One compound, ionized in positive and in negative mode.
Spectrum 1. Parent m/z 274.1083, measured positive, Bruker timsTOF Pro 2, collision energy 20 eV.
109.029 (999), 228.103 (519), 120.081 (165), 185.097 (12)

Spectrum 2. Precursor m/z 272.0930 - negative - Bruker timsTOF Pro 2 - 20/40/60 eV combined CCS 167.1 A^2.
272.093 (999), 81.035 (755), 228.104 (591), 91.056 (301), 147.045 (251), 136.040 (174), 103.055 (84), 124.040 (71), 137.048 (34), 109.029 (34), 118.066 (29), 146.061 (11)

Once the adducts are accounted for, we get 273.1010 from 274.1083 as [M+H]+, 273.1003 from 272.0930 as [M-H]-.
1. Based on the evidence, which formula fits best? C15H15NO4
2. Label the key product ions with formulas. from the [M-H]- precursor, 228.104 C14H14NO2-; 147.045 C9H7O2-; 136.040 C7H6NO2-; 91.056 C7H7-; 81.035 C5H5O-
3. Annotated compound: (2R)-2-[(5-methylfuran-2-yl)formamido]-3-phenylpropanoic acid
4. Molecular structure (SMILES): Cc1ccc(C(=O)NC(Cc2ccccc2)C(=O)O)o1
